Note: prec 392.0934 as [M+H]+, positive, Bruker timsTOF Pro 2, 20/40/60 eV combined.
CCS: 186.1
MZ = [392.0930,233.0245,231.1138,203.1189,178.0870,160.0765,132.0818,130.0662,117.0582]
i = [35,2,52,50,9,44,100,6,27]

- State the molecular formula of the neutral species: C19H19Cl2N3O2
- Identify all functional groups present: amide, benzene ring, pyridine, aryl chloride
- Molecular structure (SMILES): CN(CC(=O)Nc1c(Cl)cccc1Cl)C(=O)C1CCCc2cccnc21
